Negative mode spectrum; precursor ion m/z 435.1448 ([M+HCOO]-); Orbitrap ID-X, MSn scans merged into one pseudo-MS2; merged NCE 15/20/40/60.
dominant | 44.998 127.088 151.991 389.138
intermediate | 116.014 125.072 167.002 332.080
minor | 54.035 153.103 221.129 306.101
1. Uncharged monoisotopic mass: 390.1459
2. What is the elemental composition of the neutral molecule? C19H23ClN4O3
3. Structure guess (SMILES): CN(CC(=O)NC1CC1)C(=O)C1CCN(c2noc3ccc(Cl)cc23)CC1
